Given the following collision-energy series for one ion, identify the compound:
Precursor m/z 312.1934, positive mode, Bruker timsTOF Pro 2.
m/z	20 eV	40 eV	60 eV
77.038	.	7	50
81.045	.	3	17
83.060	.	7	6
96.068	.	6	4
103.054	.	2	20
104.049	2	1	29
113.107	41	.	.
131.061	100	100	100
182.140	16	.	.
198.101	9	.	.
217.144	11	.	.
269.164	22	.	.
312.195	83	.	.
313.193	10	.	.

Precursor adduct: [M+H]+. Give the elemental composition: C16H21N7. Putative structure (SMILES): CN(C)C1CN(Cc2ccc3cn[nH]c3c2)CC1n1ccnn1.
